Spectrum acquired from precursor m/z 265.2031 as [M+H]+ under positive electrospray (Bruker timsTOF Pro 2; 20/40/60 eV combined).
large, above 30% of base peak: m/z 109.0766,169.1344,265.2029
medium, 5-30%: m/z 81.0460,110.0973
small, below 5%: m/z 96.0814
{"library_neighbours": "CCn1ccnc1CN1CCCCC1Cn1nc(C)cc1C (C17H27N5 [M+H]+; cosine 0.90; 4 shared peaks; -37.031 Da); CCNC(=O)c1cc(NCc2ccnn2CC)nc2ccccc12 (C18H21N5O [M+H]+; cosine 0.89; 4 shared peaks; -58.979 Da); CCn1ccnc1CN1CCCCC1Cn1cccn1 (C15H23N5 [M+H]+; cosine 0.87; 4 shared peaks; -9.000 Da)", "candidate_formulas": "C11H25FN4O2 (-1.3 ppm), C14H24N4O (+3.1 ppm), C12H29N2O2P (-3.2 ppm); 7 CHNOPSFCl formulas within 10 ppm", "formula": "C14H24N4O", "smiles": "CCn1ccnc1CN1CCCC(CNC(C)=O)C1"}
